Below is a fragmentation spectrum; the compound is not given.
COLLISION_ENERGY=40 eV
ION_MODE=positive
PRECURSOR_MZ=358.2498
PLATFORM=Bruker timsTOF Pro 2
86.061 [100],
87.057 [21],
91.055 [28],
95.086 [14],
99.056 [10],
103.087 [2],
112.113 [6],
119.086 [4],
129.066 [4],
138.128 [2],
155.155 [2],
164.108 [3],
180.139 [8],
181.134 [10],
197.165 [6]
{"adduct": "[M+H]+", "neutral_mass": "357.2416", "formula": "C21H31N3O2", "groups": "amide; urea; benzene ring; piperazine", "smiles": "CCC(NC(=O)N1CCN(C(C)=O)C2(CCCCC2)C1)c1ccccc1", "name": "1-acetyl-N-[(1S)-1-phenylpropyl]-1,4-diazaspiro[5.5]undecane-4-carboxamide"}
